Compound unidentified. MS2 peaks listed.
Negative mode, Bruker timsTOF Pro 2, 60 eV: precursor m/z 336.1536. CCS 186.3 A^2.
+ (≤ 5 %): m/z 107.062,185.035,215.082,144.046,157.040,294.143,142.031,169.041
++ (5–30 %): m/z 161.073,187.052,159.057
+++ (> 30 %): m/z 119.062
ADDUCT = [M-H]-
NEUTRAL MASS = 337.1602
FRAGMENTS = 187.052 C10H7N2O2-, 161.073 C9H9N2O-, 159.057 C9H7N2O-, 119.062 C7H7N2-, 107.062 C6H7N2-
FORMULA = C17H21F2N3O2
NAME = 1-(2,2-difluoroethyl)-N-(2-oxo-1,2,3,4-tetrahydroquinolin-7-yl)piperidine-4-carboxamide
SMILES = O=C1CCc2ccc(NC(=O)C3CCN(CC(F)F)CC3)cc2N1
